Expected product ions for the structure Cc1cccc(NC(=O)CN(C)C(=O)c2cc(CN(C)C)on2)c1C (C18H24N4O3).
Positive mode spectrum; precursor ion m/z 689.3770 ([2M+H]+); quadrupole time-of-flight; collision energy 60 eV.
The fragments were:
224.1049, int 100 = C10H14N3O3+; 219.1169, int 37; 134.0945, int 11 = C9H12N+; 176.0700, int 9; 153.0677, int 9 = C7H9N2O2+
